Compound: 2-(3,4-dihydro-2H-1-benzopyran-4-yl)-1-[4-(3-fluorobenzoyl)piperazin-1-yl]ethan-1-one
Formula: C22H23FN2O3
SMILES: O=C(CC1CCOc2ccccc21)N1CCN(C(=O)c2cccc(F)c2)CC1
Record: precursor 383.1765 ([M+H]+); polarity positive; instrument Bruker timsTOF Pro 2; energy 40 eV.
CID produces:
95.030 9
105.071 24
123.025 100
131.050 9
133.066 99
166.066 25
192.038 6
192.083 4
209.066 5
209.109 52
305.159 5
Ion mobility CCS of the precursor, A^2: 191.4
